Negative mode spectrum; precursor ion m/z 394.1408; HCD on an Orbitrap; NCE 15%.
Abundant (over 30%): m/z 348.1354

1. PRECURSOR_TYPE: [M+HCOO]-
2. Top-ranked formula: C20H19N3O3
3. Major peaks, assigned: 348.1354 C20H18N3O3-
4. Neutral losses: CH2O2 (formic acid from the adduct) to 348.1354
5. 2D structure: COc1ccccc1CCC(=O)Nc1cnc(-c2cccc(O)c2)nc1
